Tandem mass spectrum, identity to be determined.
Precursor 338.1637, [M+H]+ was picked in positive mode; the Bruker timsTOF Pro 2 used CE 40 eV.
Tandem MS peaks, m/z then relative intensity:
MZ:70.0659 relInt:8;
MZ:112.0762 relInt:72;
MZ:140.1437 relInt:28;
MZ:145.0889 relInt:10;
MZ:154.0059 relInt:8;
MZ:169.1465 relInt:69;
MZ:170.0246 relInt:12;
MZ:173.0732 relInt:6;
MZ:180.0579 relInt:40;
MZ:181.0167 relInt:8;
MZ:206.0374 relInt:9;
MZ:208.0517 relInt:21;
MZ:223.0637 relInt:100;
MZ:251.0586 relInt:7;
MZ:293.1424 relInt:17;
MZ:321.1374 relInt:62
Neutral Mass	337.1557
Precursor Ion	C17H25ClN3O2+
Neutral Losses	H3N (ammonia) to 321.1374
Formula	C17H24ClN3O2
Smiles	CC(C)(C)CN1CCCC(Nc2ccc(Cl)c(C(N)=O)c2)C1=O
Name	2-chloro-5-{[1-(2,2-dimethylpropyl)-2-oxopiperidin-3-yl]amino}benzamide
